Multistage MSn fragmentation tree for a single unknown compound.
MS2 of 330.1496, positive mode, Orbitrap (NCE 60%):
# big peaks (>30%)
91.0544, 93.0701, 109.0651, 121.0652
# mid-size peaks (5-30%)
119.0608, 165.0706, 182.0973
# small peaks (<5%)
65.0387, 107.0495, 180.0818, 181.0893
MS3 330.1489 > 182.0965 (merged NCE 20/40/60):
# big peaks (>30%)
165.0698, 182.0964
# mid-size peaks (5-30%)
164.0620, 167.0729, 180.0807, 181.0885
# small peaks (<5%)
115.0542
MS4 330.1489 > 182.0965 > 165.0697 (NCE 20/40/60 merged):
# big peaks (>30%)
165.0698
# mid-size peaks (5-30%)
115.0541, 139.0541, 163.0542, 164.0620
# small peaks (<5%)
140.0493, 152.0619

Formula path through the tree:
C22H20NO2+ -(C9H8O2)-> C13H12N+ -(H3N)-> C13H9+
Anyone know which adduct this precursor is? [M+H]+
Best-fit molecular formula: C22H19NO2
Structure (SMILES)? COc1ccccc1CC(=O)Nc1ccc2c(c1)Cc1ccccc1-2
